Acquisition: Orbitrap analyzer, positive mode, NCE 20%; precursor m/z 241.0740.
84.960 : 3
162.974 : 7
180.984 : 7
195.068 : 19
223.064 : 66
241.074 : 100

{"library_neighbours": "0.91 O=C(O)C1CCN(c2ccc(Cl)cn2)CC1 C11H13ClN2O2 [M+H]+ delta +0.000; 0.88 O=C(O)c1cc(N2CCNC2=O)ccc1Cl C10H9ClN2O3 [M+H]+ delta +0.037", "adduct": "[M+H]+", "formula": "C11H13ClN2O2", "fragments": "223.064 C11H12ClN2O+; 195.068 C10H12ClN2+", "smiles": "Clc1cccnc1N1CCCC(C(=O)O)C1", "name": "1-(3-chloropyridin-2-yl)piperidine-3-carboxylic acid"}
